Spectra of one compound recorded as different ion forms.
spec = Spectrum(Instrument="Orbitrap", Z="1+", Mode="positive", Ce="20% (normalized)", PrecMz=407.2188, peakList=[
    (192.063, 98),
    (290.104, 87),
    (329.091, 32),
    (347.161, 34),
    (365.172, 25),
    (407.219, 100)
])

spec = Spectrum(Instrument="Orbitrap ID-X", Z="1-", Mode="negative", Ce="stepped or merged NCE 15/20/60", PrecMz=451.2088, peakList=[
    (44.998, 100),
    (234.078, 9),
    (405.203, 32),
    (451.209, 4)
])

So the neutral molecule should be 406.2115 from 407.2188 as [M+H]+; 406.2106 from 451.2088 as [M+HCOO]-.
{"formula": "C22H26N6O2", "fragments": "from the [M+H]+ precursor, 365.172 C19H21N6O2+, 347.161 C19H19N6O+, 290.104 C16H12N5O+", "smiles": "CC(C)OCCCNC(=O)CCc1nnc2c3cc(-c4ccccc4)nn3ccn12"}
